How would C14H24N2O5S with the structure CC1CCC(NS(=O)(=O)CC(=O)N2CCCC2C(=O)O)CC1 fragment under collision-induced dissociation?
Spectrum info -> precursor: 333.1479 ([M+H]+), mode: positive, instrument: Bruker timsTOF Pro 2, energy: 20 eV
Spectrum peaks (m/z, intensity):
strong (>30%): 191.0490 220.0280 [C7H10NO5S+] 237.0548 [C7H13N2O5S+]
medium (5-30%): 70.0655 [C4H8N+] 97.1014 [C7H13+] 114.1280 [C7H16N+] 156.0658 [C7H10NO3+] 219.0435 [C7H11N2O4S+] 222.0245 287.1432 [C13H23N2O3S+] 333.1481 [C14H25N2O5S+]
weak (<5%): 128.0707 [C6H10NO2+]
Ion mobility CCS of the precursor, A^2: 179.7
